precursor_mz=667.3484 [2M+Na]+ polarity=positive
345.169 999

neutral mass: 322.1794
formula: C19H22N4O
fragments: 345.169 C19H22N4NaO+
instrument: Bruker timsTOF Pro 2
collision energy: 20 eV
ccs: 266.8
